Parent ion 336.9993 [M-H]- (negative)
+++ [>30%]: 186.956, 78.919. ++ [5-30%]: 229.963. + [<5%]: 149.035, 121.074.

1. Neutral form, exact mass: 338.0066
2. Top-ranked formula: C14H12BrFN2O2
3. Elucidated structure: O=C(Cc1cc(F)ccc1Br)NCc1ccc(O)nc1
4. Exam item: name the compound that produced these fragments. 2-(2-bromo-5-fluorophenyl)-N-[(6-hydroxypyridin-3-yl)methyl]acetamide
5. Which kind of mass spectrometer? Bruker timsTOF Pro 2
6. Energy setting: stepped 20/40/60 eV
7. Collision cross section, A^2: 178.1
